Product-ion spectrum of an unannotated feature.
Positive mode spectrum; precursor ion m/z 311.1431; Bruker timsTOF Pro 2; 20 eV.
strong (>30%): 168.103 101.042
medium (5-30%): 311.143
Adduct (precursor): [M+H]+
Write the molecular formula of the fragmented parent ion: C15H23N2O3S+
Peak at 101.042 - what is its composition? C5H9S+
Assigned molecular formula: C15H22N2O3S
Best-matching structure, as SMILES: Cc1ccc(C2CN(C(=O)NC3CCCSC3)CCO2)o1
